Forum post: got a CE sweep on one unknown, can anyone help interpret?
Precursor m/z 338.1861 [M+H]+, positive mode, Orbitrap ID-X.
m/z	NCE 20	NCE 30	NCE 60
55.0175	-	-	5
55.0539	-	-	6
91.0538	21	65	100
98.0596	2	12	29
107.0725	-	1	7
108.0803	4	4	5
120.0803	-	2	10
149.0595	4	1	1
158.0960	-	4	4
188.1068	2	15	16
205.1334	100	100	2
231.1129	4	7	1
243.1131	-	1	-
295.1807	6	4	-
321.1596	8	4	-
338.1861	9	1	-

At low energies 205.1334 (C12H17N2O+) dominates the spectrum; 91.0538 (C7H7+) does so at high energies.
{"fragments": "205.1334 C12H17N2O+, 188.1068 C12H14NO+, 98.0596 C5H8NO+, 91.0538 C7H7+", "formula": "C20H23N3O2", "smiles": "Cc1ccc(N2CC(CNC(=O)NCc3ccccc3)CC2=O)cc1"}
